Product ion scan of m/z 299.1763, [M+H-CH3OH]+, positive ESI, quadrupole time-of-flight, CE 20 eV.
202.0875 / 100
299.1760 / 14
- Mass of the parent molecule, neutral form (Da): 330.1943
- Formula: C19H26N2O3
- Best-matching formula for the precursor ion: C18H23N2O2+
- Give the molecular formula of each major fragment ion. 202.0875 C12H12NO2+
- Mass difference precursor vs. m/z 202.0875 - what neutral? C6H11N
- Compound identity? N-(2-cyclopropyl-2-methoxypropyl)-3-(2-methylcyclopropaneamido)benzamide
- Canonical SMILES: COC(C)(CNC(=O)c1cccc(NC(=O)C2CC2C)c1)C1CC1
